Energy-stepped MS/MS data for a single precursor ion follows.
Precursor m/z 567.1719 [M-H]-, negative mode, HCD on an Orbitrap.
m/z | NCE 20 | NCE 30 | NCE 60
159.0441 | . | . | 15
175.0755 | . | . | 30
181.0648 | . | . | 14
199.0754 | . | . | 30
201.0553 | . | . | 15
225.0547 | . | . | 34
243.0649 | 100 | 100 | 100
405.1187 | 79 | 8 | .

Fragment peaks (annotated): 405.1187 C20H21O9-, 225.0547 C14H9O3-, 201.0553 C12H9O3-, 199.0754 C13H11O2-, 181.0648 C13H9O-, 159.0441 C10H7O2-
Deduce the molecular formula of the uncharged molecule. C26H32O14
Compound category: Phenylpropanoids and polyketides > Stilbenes > Stilbene glycosides
Structure, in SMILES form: OCC1OC(Oc2cc(O)cc(C=Cc3ccc(OC4OC(CO)C(O)C(O)C4O)cc3O)c2)C(O)C(O)C1O
Q: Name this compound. Mulberroside A
